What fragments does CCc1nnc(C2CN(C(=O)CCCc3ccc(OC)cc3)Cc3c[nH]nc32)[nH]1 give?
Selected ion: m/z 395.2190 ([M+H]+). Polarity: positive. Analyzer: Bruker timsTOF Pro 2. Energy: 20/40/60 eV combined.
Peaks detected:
121.0654 [110], 159.0796 [44], 175.0985 [91], 177.0921 [52], 190.1093 [540], 202.1093 [872], 219.1360 [167], 395.2193 [1000]
